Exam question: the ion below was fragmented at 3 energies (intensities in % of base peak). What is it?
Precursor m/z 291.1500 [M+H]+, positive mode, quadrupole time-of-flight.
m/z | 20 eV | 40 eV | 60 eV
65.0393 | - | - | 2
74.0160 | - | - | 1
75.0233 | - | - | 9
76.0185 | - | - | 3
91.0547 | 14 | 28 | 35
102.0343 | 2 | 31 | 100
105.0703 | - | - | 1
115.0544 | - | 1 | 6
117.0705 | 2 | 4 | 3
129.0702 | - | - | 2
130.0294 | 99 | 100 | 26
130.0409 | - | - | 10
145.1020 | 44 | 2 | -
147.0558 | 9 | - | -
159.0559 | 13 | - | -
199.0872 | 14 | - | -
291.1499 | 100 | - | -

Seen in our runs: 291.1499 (C19H19N2O+) tops the low-energy scan, 102.0343 (C7H4N+) tops the high-energy scan.
1. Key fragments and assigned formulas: 199.0872 C12H11N2O+, 159.0559 C9H7N2O+, 145.1020 C11H13+, 130.0294 C8H4NO+, 102.0343 C7H4N+, 91.0547 C7H7+
2. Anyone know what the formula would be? C19H18N2O
3. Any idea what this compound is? 4-(2-benzylpyrrolidine-1-carbonyl)benzonitrile
4. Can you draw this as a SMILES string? N#Cc1ccc(C(=O)N2CCCC2Cc2ccccc2)cc1
